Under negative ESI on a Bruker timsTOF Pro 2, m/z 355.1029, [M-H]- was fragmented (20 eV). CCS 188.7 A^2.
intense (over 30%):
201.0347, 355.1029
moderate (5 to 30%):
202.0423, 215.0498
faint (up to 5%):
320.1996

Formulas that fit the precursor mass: C18H17FN4OS (-1.5 ppm), C13H20F3N2O4P (-3.1 ppm), C15H24ClF2O3P (-5.0 ppm); 105 CHNOPSFCl formulas within 10 ppm. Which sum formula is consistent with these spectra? C18H17FN4OS. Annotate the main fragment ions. 202.0423 C10H5FN3O-. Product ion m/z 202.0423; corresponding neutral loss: C8H11NS. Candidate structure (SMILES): n1c(-c2ccccc2F)oc(NCC(c2cccs2)N(C)C)c1C#N. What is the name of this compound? 5-{[2-(dimethylamino)-2-(thiophen-2-yl)ethyl]amino}-2-(2-fluorophenyl)-1,3-oxazole-4-carbonitrile.
